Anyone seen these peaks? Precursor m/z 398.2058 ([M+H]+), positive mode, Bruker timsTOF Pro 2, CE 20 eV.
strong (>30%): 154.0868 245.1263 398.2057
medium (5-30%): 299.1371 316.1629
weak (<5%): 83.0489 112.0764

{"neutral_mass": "397.1977", "formula": "C20H26F3N3O2", "smiles": "CC1CC1C(=O)NCCC(=O)N1CCN(Cc2ccc(C(F)(F)F)cc2)CC1"}
